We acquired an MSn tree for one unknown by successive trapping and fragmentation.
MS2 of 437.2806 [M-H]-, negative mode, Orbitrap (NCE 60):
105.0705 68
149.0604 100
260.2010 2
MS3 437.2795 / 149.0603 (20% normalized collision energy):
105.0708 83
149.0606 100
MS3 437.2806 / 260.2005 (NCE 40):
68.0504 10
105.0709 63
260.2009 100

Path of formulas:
C27H37N2O3-, minus C18H28N2O gives C9H9O2-
C27H37N2O3-, minus C10H11NO2 gives C17H26NO-
Q: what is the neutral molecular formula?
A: C27H38N2O3
Q: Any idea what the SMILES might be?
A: CCCC(N(NC(=O)c1cccc(OC)c1CC)C(=O)c1cc(C)cc(C)c1)C(C)(C)C
Q: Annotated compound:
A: Veledimex
